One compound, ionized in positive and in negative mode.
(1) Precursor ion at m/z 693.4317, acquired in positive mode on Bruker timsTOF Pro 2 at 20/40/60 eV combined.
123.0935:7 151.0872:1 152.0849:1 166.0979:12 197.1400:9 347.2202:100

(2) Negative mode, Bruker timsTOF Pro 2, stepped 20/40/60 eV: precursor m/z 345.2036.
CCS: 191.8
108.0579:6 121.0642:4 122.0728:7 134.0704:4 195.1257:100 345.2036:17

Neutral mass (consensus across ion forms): 346.2122 from 693.4317 as [2M+H]+; 346.2109 from 345.2036 as [M-H]-
Formula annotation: C17H26N6O2. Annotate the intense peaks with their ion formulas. from the [M-H]- precursor, 195.1257 C9H15N4O-, 134.0704 C7H8N3-, 122.0728 C6H8N3-, 108.0579 C5H6N3-. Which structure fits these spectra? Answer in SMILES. C1(CN(C)C(=O)Cc2c(C)nn(C)c2C)OCCC1c1nc(C)n[nH]1.
